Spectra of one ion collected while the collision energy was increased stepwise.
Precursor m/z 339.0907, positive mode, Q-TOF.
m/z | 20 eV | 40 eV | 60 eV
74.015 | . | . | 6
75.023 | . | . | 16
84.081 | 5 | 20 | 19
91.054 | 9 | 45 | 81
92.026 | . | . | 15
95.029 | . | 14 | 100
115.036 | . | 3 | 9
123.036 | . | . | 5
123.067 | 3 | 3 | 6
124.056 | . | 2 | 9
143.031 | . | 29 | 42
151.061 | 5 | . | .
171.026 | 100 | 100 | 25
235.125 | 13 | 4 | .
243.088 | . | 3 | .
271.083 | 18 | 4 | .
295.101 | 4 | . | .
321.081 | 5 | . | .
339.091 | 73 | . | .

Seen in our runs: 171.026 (C8H5F2O2+) tops the low-energy scan, 95.029 (C6H4F+) tops the high-energy scan.
Question: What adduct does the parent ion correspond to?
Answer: [M+H]+
Question: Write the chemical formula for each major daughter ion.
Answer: 171.026 C8H5F2O2+; 143.031 C7H5F2O+; 95.029 C6H4F+; 75.023 C6H3+
Question: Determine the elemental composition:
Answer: C14H12F2N4O4
Question: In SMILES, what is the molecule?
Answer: O=C(O)C1Cn2cnnc2CN1C(=O)c1cccc(OC(F)F)c1
Question: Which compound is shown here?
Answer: 7-[3-(difluoromethoxy)benzoyl]-5H,6H,7H,8H-[1,2,4]triazolo[4,3-a]pyrazine-6-carboxylic acid
